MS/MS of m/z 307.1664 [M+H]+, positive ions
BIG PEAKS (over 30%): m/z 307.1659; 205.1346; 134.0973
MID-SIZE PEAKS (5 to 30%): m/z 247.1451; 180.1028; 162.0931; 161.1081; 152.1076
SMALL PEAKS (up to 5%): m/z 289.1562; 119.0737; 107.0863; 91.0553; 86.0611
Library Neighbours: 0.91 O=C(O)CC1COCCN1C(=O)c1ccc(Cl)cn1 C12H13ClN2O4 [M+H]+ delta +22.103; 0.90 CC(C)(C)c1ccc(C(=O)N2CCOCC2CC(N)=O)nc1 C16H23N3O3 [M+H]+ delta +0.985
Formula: C16H22N2O4
Fragments: 289.1562 C16H21N2O3+, 247.1451 C14H19N2O2+, 205.1346 C12H17N2O+, 162.0931 C10H12NO+, 161.1081 C10H13N2+, 134.0973 C9H12N+
Groups: carboxylic acid, amide, pyridine, morpholine
Smiles: CC(C)(C)c1ccc(C(=O)N2CCOCC2CC(=O)O)nc1
Name: 2-[4-(5-tert-butylpyridine-2-carbonyl)morpholin-3-yl]acetic acid
Instrument: Bruker timsTOF Pro 2
Collision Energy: stepped 20/40/60 eV
Ccs: 174.1
